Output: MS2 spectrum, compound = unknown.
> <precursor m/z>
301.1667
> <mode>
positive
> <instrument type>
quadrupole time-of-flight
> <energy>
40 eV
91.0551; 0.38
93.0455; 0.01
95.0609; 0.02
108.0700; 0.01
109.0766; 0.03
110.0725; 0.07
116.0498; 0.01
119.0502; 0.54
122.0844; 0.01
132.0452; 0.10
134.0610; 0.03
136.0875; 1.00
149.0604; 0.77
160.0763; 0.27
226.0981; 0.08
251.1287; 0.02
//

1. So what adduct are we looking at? [M+H]+
2. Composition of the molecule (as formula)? C16H20N4O2
3. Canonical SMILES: COCc1ccccc1C(=O)NCCNc1ccc(C)nn1
